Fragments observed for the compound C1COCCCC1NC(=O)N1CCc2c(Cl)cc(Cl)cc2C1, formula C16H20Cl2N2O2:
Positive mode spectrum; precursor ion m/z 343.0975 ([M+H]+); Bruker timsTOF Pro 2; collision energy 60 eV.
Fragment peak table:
dominant (over 30%): [115.0547 [C9H7+] 149.0157 [C9H6Cl+] 150.0236 [C9H7Cl+] 193.0296]
intermediate (5 to 30%): [158.0607 [C10H8NO+] 175.0188]
